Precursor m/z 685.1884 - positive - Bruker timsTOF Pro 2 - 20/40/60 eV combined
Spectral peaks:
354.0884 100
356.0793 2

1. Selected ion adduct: [2M+Na]+
2. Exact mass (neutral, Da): 331.0991
3. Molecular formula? C16H17N3O3S
4. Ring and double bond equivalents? 10
